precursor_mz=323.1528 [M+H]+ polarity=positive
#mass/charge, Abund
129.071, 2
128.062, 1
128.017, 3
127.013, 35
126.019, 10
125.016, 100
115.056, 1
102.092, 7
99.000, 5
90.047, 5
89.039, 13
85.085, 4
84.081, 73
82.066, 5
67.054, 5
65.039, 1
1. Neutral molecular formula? C17H23ClN2O2
2. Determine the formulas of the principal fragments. 125.016 C7H6Cl+; 102.092 C5H12NO+; 89.039 C7H5+; 84.081 C5H10N+; 67.054 C5H7+
3. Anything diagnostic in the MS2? 125.016 = chlorobenzyl; 84.081 = tetrahydropyridinium (piperidine type)
4. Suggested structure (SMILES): O=C(NC1CCC(c2cccc(Cl)c2)C1)N1CCC(O)CC1
5. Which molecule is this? N-[3-(3-chlorophenyl)cyclopentyl]-4-hydroxypiperidine-1-carboxamide
6. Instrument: Bruker timsTOF Pro 2
7. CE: 60 eV
8. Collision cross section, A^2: 172.7
